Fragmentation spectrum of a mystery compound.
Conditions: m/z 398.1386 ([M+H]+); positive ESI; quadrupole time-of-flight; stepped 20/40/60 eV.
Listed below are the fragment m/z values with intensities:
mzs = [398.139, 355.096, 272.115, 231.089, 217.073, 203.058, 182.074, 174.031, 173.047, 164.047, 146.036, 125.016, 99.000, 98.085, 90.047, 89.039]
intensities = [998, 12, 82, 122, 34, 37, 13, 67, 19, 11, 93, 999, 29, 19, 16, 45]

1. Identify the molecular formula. C20H20ClN5O2
2. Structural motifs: amide; tertiary amine; benzene ring; pyridine; pyrimidine; aryl chloride
3. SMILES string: C(=O)(c1cc2c(=O)[nH]cnc2cn1)N1CCCN(Cc2ccc(Cl)cc2)CC1
